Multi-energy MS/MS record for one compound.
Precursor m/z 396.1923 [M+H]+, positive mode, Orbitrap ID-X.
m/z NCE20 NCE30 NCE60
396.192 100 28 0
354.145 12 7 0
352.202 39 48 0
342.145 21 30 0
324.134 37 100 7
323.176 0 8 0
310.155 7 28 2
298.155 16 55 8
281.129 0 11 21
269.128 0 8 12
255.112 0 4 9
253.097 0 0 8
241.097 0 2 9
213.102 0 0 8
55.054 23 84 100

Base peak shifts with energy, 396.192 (C22H26N3O4+) first, then 55.054 (C4H7+) at the top of the ramp.
1. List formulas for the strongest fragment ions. 354.145 C19H20N3O4+, 352.202 C21H26N3O2+, 342.145 C18H20N3O4+, 324.134 C18H18N3O3+, 310.155 C18H20N3O2+, 298.155 C17H20N3O2+, 281.129 C17H17N2O2+, 269.128 C16H17N2O2+
2. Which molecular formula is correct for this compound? C22H25N3O4
3. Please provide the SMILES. O=C1Nc2nc(-c3c(O)cccc3OCC3CC3)cc(C3CCCNC3)c2CO1
